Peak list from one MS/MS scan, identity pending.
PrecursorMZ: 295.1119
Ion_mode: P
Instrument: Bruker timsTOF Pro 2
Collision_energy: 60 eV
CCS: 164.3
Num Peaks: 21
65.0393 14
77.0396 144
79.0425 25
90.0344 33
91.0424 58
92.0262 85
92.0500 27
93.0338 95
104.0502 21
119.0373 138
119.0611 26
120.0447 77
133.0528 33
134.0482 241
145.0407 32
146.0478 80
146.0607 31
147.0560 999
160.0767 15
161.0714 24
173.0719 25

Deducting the [M+H]+ adduct from the precursor gives 295.1119 - 1.0073 = 294.1046 Da.
Formula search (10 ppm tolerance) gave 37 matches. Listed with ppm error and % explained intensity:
C14H16ClFN4 -0.4 ppm, 100%
C12H12F2N6O +1.9 ppm, 100%
C14H18N2O3S +2.8 ppm, 100%
Fragments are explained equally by C14H18N2O3S and C14H16ClFN4; identified formula C14H18N2O3S (+2.8 ppm, RDBE 7).
Assigned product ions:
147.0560 C8H7N2O+, loss of C6H12O2S
146.0478 C8H6N2O+, loss of C6H13O2S
145.0407 C8H5N2O+, loss of C6H14O2S
134.0482 C7H6N2O+, loss of C7H13O2S
120.0447 C7H6NO+, loss of C7H13NO2S
119.0373 C7H5NO+, loss of C7H14NO2S
91.0424 C6H5N+, loss of C8H14NO3S
90.0344 C6H4N+, loss of C8H15NO3S
77.0396 C6H5+, loss of C8H14N2O3S; phenyl
These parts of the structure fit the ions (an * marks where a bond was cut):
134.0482 *N(*)c1nc2ccccc2o1
120.0447 *c1nc2ccccc2o1
119.0373 *c1nc2ccccc2o1
Candidate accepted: CC1(C)CCN(c2nc3ccccc3o2)CCS1(=O)=O, C14H18N2O3S.
